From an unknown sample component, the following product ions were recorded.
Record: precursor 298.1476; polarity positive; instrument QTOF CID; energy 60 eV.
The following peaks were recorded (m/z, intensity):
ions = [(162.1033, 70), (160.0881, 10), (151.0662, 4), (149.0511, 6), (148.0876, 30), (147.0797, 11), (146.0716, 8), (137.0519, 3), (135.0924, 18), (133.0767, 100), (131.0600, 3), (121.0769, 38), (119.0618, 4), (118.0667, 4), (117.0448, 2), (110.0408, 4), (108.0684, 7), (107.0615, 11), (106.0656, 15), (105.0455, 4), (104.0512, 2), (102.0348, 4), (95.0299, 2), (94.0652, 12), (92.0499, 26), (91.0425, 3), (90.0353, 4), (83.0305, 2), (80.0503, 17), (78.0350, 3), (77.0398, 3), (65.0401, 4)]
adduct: [M+H]+
formula: C16H16FN5
smiles: Cc1ncc2c(n1)CN(Cc1nc3c(F)cccc3[nH]1)CC2
